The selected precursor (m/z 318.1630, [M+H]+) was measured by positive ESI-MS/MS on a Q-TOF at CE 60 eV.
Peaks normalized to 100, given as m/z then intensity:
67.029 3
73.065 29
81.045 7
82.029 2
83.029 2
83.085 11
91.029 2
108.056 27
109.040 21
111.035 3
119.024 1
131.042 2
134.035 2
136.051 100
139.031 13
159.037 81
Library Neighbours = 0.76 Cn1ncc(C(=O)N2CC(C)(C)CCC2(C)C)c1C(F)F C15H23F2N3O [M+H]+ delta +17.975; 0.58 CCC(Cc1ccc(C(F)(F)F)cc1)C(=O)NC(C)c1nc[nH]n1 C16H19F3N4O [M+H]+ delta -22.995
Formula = C14H21F2N3O3
Fragments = 159.037 C6H5F2N2O+, 136.051 C6H6N3O+, 73.065 C4H9O+
Name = methyl 3-{[5-(difluoromethyl)-1-methyl-1H-pyrazol-4-yl]formamido}-2,2,3-trimethylbutanoate
Smiles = COC(=O)C(C)(C)C(C)(C)NC(=O)c1cnn(C)c1C(F)F
